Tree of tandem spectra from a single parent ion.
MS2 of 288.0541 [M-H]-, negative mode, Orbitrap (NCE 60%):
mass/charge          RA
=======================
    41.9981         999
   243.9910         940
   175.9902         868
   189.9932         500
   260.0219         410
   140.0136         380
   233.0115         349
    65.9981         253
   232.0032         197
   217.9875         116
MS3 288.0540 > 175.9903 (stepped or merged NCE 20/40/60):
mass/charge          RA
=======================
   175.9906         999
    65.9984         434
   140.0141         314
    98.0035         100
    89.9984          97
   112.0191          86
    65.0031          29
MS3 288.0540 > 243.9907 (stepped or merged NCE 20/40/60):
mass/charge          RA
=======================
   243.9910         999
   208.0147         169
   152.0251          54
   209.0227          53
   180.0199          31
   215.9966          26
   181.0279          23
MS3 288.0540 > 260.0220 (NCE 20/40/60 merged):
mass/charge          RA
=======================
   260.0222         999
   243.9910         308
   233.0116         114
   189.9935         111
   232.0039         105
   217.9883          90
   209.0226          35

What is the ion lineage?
C14H11ClN3O2- -(C3H8)-> C11H3ClN3O2-
C14H11ClN3O2- -(C2H4)-> C12H7ClN3O2-
Neutral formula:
C14H12ClN3O2
Compound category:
Benzofurans
Write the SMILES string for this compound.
c12ccc(Cl)cc1c1[nH]c(C3CCCN3)nc(=O)c1o2
